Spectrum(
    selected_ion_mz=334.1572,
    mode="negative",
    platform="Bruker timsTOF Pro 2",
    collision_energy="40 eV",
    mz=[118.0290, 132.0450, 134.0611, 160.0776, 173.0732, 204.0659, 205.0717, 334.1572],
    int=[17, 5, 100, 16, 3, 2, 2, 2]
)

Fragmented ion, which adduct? [M-H]-. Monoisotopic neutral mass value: 335.1634. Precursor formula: C20H20N3O2-. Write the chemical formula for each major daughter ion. 173.0732 C10H9N2O-, 160.0776 C10H10NO-, 134.0611 C8H8NO-, 132.0450 C8H6NO-, 118.0290 C7H4NO-. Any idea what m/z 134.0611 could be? C8H8NO-. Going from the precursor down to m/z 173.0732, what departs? C10H11NO. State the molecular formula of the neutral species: C20H21N3O2. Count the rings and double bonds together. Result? 12. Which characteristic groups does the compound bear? amide, phenol, aniline nitrogen, benzene ring, indole, piperazine. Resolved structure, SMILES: Cn1cc(C(=O)N2CCN(c3ccccc3O)CC2)c2ccccc21.
